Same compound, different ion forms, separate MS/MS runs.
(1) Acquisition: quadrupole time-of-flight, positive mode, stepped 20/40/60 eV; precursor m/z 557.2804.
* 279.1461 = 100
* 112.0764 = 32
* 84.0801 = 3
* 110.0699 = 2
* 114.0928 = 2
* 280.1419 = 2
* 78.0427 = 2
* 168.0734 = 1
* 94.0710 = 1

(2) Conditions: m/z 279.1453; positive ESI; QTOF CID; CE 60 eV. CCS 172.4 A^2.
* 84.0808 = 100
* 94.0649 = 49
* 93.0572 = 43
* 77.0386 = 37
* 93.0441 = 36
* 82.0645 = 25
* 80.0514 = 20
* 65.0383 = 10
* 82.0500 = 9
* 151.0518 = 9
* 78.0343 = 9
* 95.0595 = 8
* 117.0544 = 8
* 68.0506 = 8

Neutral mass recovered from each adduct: 278.1366 from 557.2804 as [2M+H]+; 278.1380 from 279.1453 as [M+H]+.
{"formula": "C13H18N4O3", "fragments": "from the [M+H]+ precursor, 94.0649 C6H8N+, 93.0572 C6H7N+, 93.0441 C5H5N2+, 84.0808 C5H10N+, 77.0386 C6H5+", "smiles": "O(C)c1ncc(NC(=O)C2CCNCC2)cc1C(N)=O"}
